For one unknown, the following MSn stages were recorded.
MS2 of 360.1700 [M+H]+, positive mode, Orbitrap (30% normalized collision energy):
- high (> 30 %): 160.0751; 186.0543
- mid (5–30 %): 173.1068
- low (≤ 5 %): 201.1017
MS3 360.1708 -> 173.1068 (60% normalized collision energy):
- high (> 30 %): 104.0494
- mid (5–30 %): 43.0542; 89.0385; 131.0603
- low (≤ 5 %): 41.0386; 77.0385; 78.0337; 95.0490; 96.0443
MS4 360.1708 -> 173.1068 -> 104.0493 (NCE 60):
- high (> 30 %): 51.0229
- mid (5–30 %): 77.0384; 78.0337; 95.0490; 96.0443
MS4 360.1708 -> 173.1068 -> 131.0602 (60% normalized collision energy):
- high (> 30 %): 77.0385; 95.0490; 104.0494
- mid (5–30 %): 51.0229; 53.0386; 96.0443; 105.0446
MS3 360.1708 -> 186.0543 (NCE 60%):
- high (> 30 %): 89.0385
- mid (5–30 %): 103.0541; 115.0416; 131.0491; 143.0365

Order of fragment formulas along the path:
C22H22N3O2+ -(C11H9NO2)-> C11H13N2+ -(C3H6)-> C8H7N2+
C22H22N3O2+ -(C11H14N2)-> C11H8NO2+
1. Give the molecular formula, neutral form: C22H21N3O2
2. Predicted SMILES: CC(C)n1ccc2c(NC(=O)c3cn(C)c(=O)c4ccccc34)cccc21
